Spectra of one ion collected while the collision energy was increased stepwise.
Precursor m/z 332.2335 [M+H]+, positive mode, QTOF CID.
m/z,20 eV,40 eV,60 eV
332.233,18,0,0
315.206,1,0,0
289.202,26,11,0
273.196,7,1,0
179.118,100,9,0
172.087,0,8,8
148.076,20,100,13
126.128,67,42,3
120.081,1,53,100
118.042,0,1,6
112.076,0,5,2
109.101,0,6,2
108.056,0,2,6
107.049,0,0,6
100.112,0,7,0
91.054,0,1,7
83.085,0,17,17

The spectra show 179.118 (C10H15N2O+) as the strongest signal at low energy, with 120.081 (C8H10N+) taking its place at high energy.
Peak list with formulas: 179.118 C10H15N2O+; 148.076 C9H10NO+; 126.128 C8H16N+; 120.081 C8H10N+; 83.085 C6H11+. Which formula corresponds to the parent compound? C19H29N3O2. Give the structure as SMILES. CNC(=O)c1ccc(CN(C)C(=O)C(N)CC2CCCCC2)cc1.
